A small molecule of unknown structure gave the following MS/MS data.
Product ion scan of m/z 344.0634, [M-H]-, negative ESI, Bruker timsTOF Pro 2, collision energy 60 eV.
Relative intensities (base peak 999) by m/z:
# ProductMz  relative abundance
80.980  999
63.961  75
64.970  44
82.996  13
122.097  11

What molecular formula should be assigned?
C14H19NO5S2
Translate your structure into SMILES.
c1(S(=O)(=O)NC(C2CC2)C2CCCCO2)cc(C(=O)O)cs1
